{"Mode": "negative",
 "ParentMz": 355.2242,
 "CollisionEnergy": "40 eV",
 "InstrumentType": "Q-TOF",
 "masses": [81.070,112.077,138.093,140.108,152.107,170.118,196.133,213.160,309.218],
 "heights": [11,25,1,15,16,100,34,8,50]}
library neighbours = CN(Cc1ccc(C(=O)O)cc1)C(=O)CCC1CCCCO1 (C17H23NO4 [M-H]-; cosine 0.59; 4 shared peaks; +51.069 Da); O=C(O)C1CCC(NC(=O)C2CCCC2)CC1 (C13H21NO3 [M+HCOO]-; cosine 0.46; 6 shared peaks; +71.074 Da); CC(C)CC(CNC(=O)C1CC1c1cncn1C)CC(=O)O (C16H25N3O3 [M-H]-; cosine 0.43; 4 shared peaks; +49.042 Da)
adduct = [M+HCOO]-
candidate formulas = C10H30N8OS (-1.1 ppm), C17H30N2O3 (+1.1 ppm), C10H27FN8O2 (+6.1 ppm), C17H33ClF2 (+6.8 ppm), C15H29F3N2O (+9.0 ppm); 12 CHNOPSFCl formulas within 10 ppm
formula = C17H30N2O3
fragments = 309.218 C17H29N2O3-, 196.133 C11H18NO2-, 170.118 C9H16NO2-
neutral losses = CH2O2 (formic acid from the adduct) to 309.218
name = 3-(cyclopentylformamido)-N-[(4-methyloxan-4-yl)methyl]butanamide
smiles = CC(CC(=O)NCC1(C)CCOCC1)NC(=O)C1CCCC1
